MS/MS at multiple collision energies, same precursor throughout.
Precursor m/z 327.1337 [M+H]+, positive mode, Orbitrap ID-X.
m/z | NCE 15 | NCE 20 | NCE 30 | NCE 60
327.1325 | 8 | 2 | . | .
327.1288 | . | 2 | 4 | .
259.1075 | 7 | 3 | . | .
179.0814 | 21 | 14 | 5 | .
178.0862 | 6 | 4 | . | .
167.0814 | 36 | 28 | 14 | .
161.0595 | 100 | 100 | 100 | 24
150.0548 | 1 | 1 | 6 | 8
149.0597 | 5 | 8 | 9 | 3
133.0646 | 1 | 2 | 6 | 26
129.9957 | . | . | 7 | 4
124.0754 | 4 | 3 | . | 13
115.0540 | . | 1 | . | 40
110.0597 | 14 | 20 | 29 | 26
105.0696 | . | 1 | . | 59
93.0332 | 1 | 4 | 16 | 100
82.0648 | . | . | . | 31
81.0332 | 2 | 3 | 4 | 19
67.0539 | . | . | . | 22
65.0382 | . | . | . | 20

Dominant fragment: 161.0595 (C10H9O2+) at low energy, 93.0332 (C6H5O+) at high energy.
Question: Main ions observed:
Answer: 179.0814 C9H11N2O2+; 167.0814 C8H11N2O2+; 161.0595 C10H9O2+; 133.0646 C9H9O+; 124.0754 C7H10NO+; 115.0540 C9H7+; 110.0597 C6H8NO+; 105.0696 C8H9+
Question: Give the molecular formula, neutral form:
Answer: C18H18N2O4
Question: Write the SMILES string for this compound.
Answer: COc1cccc(NC(=O)NCC(c2ccco2)c2ccco2)c1
Question: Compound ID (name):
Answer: 1-(2,2-di(furan-2-yl)ethyl)-3-(3-methoxyphenyl)urea
